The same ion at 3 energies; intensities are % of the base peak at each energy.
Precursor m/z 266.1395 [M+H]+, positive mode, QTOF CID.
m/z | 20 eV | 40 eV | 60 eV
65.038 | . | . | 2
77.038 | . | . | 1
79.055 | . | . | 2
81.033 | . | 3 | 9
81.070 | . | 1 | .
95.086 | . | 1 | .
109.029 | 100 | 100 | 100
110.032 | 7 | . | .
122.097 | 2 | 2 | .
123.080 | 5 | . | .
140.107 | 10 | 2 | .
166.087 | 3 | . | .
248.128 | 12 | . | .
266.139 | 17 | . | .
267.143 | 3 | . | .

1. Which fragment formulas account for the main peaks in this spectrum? 248.128 C14H18NO3+, 140.107 C8H14NO+, 109.029 C6H5O2+
2. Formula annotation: C14H19NO4
3. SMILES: Cc1ccoc1C(=O)N1CCCCC1CCC(=O)O
